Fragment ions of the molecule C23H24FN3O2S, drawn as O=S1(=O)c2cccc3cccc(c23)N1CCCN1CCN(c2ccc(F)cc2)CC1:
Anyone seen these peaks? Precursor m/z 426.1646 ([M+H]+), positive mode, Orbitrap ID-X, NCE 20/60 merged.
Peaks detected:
Strong (30-100%):
426.165 [C23H25FN3O2S+] 218.028 [C11H8NO2S+] 154.065 [C11H8N+]
Medium (5-30%):
193.114 [C11H14FN2+] 178.091 173.030 [C10H7NS+] 150.072 [C9H9FN+] 145.065 138.072 [C8H9FN+] 122.040 [C7H5FN+] 70.065 [C4H8N+] 58.065 [C3H8N+]
